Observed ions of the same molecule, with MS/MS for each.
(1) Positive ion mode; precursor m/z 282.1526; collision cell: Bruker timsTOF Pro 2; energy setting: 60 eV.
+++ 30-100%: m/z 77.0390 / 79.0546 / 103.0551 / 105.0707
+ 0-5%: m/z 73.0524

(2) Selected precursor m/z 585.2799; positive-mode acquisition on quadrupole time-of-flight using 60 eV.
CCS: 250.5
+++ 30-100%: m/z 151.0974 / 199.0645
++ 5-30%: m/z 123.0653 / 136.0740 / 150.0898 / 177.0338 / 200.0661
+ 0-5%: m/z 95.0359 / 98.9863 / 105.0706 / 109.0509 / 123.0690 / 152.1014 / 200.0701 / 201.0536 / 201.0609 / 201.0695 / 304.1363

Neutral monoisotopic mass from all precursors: 281.1453 from 282.1526 as [M+H]+, 281.1453 from 585.2799 as [2M+Na]+.
1. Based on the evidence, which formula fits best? C15H23NO2S
2. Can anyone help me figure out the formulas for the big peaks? from the [M+H]+ precursor, 105.0707 C8H9+, 103.0551 C8H7+, 79.0546 C6H7+, 77.0390 C6H5+
3. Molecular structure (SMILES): Cc1cccc(CS(=O)C(C)C(=O)NC(C)(C)C)c1
